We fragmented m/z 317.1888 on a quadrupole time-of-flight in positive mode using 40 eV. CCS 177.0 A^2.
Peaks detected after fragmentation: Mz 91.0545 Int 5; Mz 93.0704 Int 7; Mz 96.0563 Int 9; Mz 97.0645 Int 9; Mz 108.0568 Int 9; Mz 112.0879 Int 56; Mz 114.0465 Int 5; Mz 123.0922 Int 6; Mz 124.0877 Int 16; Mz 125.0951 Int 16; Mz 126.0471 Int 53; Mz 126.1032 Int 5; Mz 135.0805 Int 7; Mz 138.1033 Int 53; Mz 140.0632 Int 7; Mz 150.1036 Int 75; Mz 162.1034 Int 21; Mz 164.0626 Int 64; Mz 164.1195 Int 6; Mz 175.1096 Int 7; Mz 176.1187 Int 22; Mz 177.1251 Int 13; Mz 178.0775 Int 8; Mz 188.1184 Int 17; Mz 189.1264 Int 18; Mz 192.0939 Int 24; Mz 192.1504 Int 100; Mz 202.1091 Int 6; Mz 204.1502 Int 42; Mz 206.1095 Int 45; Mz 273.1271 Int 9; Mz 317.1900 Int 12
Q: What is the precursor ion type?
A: [M+H]+
Q: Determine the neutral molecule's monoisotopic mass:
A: 316.1812
Q: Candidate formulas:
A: C16H21FN6 (+1.1 ppm), C17H29ClO3 (+3.2 ppm), C10H23F3N6O2 (-6.1 ppm); 23 CHNOPSFCl formulas within 10 ppm
Q: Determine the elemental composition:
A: C16H21FN6
Q: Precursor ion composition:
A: C16H22FN6+
Q: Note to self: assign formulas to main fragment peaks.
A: 206.1095 C11H13FN3+, 204.1502 C12H18N3+, 192.1504 C11H18N3+, 164.0626 C8H7FN3+, 150.1036 C8H12N3+, 138.1033 C7H12N3+, 126.0471 C5H5FN3+, 112.0879 C5H10N3+
Q: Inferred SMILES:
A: CC(C)c1n[nH]c(C2CN(c3cc(F)ncn3)CC2C2CC2)n1
